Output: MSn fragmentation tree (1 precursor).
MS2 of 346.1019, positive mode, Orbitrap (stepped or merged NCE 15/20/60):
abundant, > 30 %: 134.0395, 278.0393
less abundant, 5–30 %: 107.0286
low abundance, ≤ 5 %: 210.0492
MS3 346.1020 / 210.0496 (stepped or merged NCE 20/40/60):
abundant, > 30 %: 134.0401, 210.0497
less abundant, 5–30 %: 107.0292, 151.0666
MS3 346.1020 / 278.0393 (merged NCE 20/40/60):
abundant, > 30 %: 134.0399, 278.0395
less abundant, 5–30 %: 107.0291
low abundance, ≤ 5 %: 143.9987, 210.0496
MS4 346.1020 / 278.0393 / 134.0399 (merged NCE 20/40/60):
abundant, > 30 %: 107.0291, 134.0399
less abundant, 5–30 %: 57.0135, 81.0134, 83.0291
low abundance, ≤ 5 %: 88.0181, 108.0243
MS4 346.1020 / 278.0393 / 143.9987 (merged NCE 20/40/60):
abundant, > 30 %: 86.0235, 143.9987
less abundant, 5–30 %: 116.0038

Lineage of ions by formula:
C17H17FN3O2S+, minus C5H8 gives C12H9FN3O2S+, minus C4H4N2O2S gives C8H5FN+
C17H17FN3O2S+, minus C5H8 gives C12H9FN3O2S+, minus C8H5FN gives C4H4N2O2S+
1. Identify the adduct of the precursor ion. [M+H]+
2. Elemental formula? C17H16FN3O2S
3. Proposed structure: c1(F)ccc(C#N)cc1CSc1nc(O)cc(=O)n1C1CCCC1
